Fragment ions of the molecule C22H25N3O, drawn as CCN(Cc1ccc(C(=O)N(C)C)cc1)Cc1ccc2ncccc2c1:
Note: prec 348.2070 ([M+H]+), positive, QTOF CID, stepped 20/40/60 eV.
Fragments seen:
MAJOR (30-100%): 348.2083 / 142.0658. MODERATE (5-30%): 303.1503 / 197.1082 / 162.0921 / 144.0814 / 141.0580 / 134.0971 / 115.0548. MINOR (0-5%): 205.1343 / 118.0418 / 116.0516 / 105.0702 / 105.0339 / 91.0544 / 90.0469.
CCS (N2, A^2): 192.4
